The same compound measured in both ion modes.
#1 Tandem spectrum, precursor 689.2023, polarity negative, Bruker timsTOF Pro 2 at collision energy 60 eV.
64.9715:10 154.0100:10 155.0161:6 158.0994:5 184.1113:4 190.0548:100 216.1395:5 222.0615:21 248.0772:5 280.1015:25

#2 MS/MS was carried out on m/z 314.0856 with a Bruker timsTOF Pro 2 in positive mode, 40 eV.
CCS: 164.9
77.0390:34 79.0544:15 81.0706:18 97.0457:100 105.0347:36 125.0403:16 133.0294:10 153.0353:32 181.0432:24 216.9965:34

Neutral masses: 345.1048 from 689.2023 as [2M-H]-, 345.1045 from 314.0856 as [M+H-CH3OH]+.
Formula	C15H20FNO5S
Fragments	from the [2M-H]- precursor, 280.1015 C14H18NO3S-; 190.0548 C7H12NO3S-; 64.9715 HO2S-
Smiles	COC1CC(CCNS(=O)(=O)c2cc(C)cc(C(=O)O)c2F)C1
Name	2-fluoro-3-{[2-(3-methoxycyclobutyl)ethyl]sulfamoyl}-5-methylbenzoic acid
